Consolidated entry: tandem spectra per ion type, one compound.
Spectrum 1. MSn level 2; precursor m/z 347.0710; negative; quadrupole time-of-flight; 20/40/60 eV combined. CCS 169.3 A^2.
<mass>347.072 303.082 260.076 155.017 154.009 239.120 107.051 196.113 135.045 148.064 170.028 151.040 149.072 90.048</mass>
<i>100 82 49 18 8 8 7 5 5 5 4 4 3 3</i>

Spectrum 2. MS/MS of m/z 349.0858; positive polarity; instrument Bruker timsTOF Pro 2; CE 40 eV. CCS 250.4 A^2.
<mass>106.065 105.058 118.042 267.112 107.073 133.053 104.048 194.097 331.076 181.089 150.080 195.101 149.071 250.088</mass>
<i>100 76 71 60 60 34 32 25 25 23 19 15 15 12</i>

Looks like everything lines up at 348.0783 from 347.0710 as [M-H]-, 348.0785 from 349.0858 as [M+H]+ neutral.
- Which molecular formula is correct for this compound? C16H16N2O5S
- What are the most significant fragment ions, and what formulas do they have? from the [M-H]- precursor, 303.082 C15H15N2O3S-, 260.076 C14H14NO2S-, 155.017 C7H7O2S-, 154.009 C7H6O2S-, 107.051 C7H7O-
- Translate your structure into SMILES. Cc1cc(C(N)=O)ccc1NS(=O)(=O)c1ccc(C(=O)O)c(C)c1
- Proposed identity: 4-[(4-carbamoyl-2-methylphenyl)sulfamoyl]-2-methylbenzoic acid
